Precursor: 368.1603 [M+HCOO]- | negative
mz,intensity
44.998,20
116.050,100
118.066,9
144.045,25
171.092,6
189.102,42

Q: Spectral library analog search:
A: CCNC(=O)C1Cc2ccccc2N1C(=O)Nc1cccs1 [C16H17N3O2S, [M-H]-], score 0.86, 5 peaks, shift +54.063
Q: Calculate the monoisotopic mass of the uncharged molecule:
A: 323.1634
Q: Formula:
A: C19H21N3O2
Q: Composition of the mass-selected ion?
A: C20H22N3O4-
Q: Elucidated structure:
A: CCNC(=O)C1Cc2ccccc2N1C(=O)NCc1ccccc1
Q: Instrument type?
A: Orbitrap ID-X
Q: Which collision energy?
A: NCE 60%
